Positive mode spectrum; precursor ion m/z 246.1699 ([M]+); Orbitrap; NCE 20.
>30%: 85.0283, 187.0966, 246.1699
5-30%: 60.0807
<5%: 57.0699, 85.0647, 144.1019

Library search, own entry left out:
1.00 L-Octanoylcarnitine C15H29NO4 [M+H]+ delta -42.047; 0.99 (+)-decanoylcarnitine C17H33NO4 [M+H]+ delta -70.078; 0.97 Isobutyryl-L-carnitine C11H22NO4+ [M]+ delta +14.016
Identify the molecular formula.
C12H24NO4+
What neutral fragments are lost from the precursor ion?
C3H9N (trimethylamine) to 187.0966
Which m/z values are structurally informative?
85.0283 = acylcarnitine marker; 60.0807 = protonated trimethylamine
Substructures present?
carboxylic acid, ester, quaternary ammonium
Name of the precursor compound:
isovaleryl-l-carnitine
Resolved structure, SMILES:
CC(C)CC(=O)OC(CC(=O)O)C[N+](C)(C)C
Which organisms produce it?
Panax ginseng
